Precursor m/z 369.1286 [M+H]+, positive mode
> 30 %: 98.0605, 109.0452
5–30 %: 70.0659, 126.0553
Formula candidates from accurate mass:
C17H21FN2O4S (+1.9 ppm), C18H14F2N6O (+4.4 ppm), C22H21FO2S (-9.0 ppm); 117 CHNOPSFCl formulas within 10 ppm
Anyone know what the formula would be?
C17H21FN2O4S
Annotated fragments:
126.0553 C6H8NO2+; 109.0452 C7H6F+; 98.0605 C5H8NO+; 70.0659 C4H8N+
Motif-indicating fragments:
109.0452 = fluorobenzyl; 70.0659 = pyrrolinium (proline/pyrrolidine immonium)
Identify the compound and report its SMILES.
O=C1CCCN1CC(=O)N(Cc1ccccc1F)C1CCS(=O)(=O)C1
Instrument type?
Bruker timsTOF Pro 2
Which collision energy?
40 eV
CCS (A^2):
181.0
